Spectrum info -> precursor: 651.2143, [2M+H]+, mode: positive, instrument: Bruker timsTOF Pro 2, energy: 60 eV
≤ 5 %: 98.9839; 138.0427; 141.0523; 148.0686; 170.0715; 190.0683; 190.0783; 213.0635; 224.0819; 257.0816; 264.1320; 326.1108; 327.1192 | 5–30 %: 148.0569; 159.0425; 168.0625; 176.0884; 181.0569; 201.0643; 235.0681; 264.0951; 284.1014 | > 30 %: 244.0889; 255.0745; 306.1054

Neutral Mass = 325.1038
Formula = C15H14F3N3O2
Fragments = 306.1054 C15H14F2N3O2+; 255.0745 C12H10F3N2O+; 235.0681 C12H9F2N2O+
Groups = amide; benzene ring; trifluoromethyl
Smiles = CC(=O)N1CC(c2nc(Cc3cccc(C(F)(F)F)c3)no2)C1
